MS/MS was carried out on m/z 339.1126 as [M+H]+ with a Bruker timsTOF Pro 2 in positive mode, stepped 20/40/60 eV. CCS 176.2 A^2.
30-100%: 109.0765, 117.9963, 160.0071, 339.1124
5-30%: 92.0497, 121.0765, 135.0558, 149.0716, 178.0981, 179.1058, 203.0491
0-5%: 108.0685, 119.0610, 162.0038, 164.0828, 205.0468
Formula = C14H18N4O4S
Smiles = Cc1cccc(NC(=O)CN(C)S(=O)(=O)c2c(C)noc2C)n1
